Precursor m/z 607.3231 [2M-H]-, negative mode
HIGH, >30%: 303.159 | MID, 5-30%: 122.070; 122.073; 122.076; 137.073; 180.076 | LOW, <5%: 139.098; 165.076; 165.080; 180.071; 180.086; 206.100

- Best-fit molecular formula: C14H20N6O2
- Annotate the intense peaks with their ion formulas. 303.159 C14H19N6O2-; 165.080 C7H9N4O-; 139.098 C6H11N4-; 137.073 C7H9N2O-; 122.073 C6H8N3-
- Deduced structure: CCc1nc(C(C)NC(=O)c2c[nH]nc2C2CCOC2)n[nH]1
- Which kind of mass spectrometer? Bruker timsTOF Pro 2
- Energy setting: 40 eV
- CCS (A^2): 243.4
